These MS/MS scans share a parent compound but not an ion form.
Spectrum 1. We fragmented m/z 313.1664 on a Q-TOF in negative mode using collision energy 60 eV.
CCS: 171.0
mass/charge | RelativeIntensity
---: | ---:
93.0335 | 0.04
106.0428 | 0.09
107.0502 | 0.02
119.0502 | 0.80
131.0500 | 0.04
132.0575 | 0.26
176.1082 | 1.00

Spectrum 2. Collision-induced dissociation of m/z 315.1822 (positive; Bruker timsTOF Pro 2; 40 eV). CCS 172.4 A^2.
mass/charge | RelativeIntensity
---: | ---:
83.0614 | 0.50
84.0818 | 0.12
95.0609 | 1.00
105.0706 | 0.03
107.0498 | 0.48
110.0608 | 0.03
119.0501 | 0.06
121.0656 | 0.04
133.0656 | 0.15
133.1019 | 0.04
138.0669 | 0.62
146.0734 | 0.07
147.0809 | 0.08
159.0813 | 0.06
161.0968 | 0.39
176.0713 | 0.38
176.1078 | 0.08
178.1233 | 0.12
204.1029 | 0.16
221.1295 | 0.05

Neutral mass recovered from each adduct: 314.1737 from 313.1664 as [M-H]-; 314.1749 from 315.1822 as [M+H]+.
1. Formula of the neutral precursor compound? C17H22N4O2
2. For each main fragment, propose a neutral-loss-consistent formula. from the [M-H]- precursor, 176.1082 C11H14NO-; 131.0500 C9H7O-; 119.0502 C8H7O-; 106.0428 C5H4N3-; 93.0335 C6H5O-
3. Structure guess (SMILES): Cc1n[nH]cc1CNC(=O)N1CCC(c2ccc(O)cc2)CC1
